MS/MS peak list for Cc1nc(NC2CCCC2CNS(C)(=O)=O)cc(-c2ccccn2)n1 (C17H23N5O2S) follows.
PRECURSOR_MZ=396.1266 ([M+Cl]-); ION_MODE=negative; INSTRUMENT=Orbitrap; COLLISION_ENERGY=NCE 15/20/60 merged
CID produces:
78.986	11
93.996	33
185.083	21
282.172	32
360.149	100
396.126	12
